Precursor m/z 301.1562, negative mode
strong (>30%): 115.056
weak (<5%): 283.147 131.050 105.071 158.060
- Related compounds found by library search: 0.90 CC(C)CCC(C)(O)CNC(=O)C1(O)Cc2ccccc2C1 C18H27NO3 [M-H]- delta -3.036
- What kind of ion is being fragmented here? [M-H]-
- Formulas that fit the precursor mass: C17H22N2O3 (+1.4 ppm), C14H23FN2O4 (-2.3 ppm), C12H23ClN6O (+4.3 ppm), C12H22F4N2O2 (+5.7 ppm), C11H24F2N2O5 (-6.1 ppm); 21 CHNOPSFCl formulas within 10 ppm
- Formula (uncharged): C17H22N2O3
- What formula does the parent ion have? C17H21N2O3-
- Assign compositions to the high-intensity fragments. 283.147 C17H19N2O2-, 131.050 C9H7O-, 115.056 C9H7-
- Best-matching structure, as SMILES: C1c2ccccc2CC1(O)C(=O)NC1CCC(=O)NC1(C)C
- Instrument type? Bruker timsTOF Pro 2
- Energy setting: 40 eV
- CCS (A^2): 175.7
